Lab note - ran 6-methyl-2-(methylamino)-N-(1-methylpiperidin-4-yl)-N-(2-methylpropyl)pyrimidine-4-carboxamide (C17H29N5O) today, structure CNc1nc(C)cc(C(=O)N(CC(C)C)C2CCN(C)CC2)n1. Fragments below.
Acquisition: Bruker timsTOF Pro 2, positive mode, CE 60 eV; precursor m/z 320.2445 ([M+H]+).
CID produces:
Strong, > 30 %: 98.097 [C6H12N+]. Medium, 5–30 %: 70.066 [C4H8N+],83.074 [C5H9N+],95.061 [C5H7N2+],96.081 [C6H10N+]. Weak, ≤ 5 %: 81.045,82.066 [C5H8N+],122.072 [C6H8N3+],149.083 [C7H9N4+].
CCS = 181.8
